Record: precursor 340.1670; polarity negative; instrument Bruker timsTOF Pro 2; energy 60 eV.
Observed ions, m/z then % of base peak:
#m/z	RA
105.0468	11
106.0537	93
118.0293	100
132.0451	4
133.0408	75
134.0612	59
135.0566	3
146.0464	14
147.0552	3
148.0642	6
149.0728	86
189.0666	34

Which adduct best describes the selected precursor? [M-H]-. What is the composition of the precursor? C19H22N3O3-. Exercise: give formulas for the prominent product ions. 189.0666 C10H9N2O2-; 149.0728 C8H9N2O-; 148.0642 C8H8N2O-; 134.0612 C8H8NO-; 133.0408 C7H5N2O-; 118.0293 C7H4NO-; 106.0537 C6H6N2-; 105.0468 C6H5N2-. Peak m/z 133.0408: C7H5N2O-. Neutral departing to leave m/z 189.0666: C9H13NO. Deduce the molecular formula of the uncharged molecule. C19H23N3O3. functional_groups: amide; methoxy; tertiary amine; benzene ring. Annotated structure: COc1ccc(CN(C)CC(=O)Nc2ccc(NC(C)=O)cc2)cc1.
